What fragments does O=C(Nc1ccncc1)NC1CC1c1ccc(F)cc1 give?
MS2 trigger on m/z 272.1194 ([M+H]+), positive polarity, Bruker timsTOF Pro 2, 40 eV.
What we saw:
strong (>30%): 95.061 121.040
medium (5-30%): 78.034
CCS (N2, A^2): 165.2
